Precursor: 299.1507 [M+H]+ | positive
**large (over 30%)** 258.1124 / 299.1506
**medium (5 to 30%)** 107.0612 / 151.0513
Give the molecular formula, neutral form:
C16H18N4O2
Sum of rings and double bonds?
10
In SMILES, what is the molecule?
n12ncc(C(=O)NC(CC=C)c3ccncc3)c1OCCC2
Which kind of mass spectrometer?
Bruker timsTOF Pro 2
Collision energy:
20 eV
Collision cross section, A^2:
176.6
